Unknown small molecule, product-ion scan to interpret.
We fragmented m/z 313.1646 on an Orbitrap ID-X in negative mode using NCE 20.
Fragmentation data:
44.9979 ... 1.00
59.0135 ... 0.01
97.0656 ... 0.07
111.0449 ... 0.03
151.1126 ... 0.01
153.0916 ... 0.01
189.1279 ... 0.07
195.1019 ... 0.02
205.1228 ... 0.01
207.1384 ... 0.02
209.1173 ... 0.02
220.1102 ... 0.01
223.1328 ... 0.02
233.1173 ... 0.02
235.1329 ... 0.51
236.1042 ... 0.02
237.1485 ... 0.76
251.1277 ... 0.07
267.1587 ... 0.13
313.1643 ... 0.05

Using [M+HCOO]-, the arithmetic 313.1646 - 44.9982 gives 268.1664 Da for M.
6 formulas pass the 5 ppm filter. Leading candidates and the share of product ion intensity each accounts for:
C9H25N4O3P -0.1 ppm, 94%
C10H25ClN4O2 -0.8 ppm, 93%
C15H24O4 -4.0 ppm, 99%
Going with C15H24O4 here - most fragments fit it, -4.0 ppm off, RDBE 4.
With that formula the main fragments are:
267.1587 C15H23O4-, loss of formic acid from the adduct (CH2O2)
251.1277 C14H19O4-, loss of C2H6O2
237.1485 C14H21O3-, loss of C2H4O3
235.1329 C14H19O3-, loss of C2H6O3
189.1279 C13H17O-, loss of C3H8O5
97.0656 C6H9O-, loss of C10H16O5
Pieces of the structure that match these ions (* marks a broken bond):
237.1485 *C1(O)C(C)=CC(=O)C2C(C)(C)C(O)CCC21C
235.1329 *C1(O)C(C)=CC(=O)C2C(C)(C)C(O)CCC21C
97.0656 *CCC(O)C(*)(C)C
The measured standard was Ustusol a (C15H24O4), SMILES CC1=CC(=O)C2C(C)(C)C(O)CCC2(C)C1(O)CO.
Structural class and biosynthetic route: Terpenoids / Sesquiterpenoids
